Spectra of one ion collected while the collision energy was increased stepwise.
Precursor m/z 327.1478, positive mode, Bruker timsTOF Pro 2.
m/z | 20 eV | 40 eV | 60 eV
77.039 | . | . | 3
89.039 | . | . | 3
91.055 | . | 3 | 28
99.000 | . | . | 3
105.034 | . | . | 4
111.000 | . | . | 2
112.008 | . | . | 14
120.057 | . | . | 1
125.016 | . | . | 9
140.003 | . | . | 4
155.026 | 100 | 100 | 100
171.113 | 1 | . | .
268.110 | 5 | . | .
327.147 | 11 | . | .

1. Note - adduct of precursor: [M+H]+
2. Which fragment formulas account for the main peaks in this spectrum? 155.026 C8H8ClO+; 112.008 C6H5Cl+; 91.055 C7H7+
3. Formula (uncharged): C16H23ClN2O3
4. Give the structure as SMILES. Clc1cc(OC)ccc1CN1CCCC1(COC)C(=O)NC
5. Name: 1-[(2-chloro-4-methoxyphenyl)methyl]-2-(methoxymethyl)-N-methylpyrrolidine-2-carboxamide
